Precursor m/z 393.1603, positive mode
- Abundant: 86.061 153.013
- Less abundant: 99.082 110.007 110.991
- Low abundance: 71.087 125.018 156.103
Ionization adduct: [M+H]+
Formulas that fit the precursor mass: C13H19F3N8O3 (-0.5 ppm), C15H23ClF2N6O2 (-2.3 ppm), C18H24N4O4S (+3.1 ppm), C20H25ClN2O4 (+7.0 ppm); 132 CHNOPSFCl formulas within 10 ppm
Formula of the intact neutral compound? C18H24N4O4S
Formula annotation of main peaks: 153.013 C6H5N2OS+, 99.082 C6H11O+, 86.061 C4H8NO+
Structure, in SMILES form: CC(C)(C)CC(=O)NCC(=O)N1CCOCC1c1nnc(-c2cccs2)o1
Which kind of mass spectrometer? Bruker timsTOF Pro 2
Energy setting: 60 eV
Collision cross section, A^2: 192.7
